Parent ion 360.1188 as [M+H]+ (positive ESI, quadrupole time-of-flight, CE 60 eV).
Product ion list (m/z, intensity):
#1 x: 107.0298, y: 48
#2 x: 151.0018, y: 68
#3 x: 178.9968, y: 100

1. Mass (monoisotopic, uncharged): 359.1104
2. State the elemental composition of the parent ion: C18H19FN3O2S+
3. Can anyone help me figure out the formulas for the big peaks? 178.9968 C9H4FOS+; 151.0018 C8H4FS+
4. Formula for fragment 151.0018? C8H4FS+
5. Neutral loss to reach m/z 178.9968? C9H15N3O
6. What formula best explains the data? C18H18FN3O2S
7. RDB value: 11
8. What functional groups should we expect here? amide, benzene ring, piperidine, thiophene, aryl fluoride
9. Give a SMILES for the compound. s1c(C(=O)N2CCCCC2c2noc(CC)n2)cc2cc(F)ccc12
